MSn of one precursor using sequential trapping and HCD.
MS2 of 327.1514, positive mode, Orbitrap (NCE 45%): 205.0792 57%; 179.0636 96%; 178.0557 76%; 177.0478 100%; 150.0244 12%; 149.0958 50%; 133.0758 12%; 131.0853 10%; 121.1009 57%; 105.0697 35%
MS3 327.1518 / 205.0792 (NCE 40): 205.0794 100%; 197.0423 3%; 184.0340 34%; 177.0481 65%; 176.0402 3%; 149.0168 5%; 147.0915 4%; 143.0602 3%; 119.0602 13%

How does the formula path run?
C19H23N2OS+, minus C8H10O gives C11H13N2S+
ADDUCT	[M+H]+
FORMULA	C19H22N2OS
NAME	1-methyl-4-{2-[(4-methylphenyl)sulfanyl]benzoyl}piperazine
SMILES	Cc1ccc(Sc2ccccc2C(=O)N2CCN(C)CC2)cc1
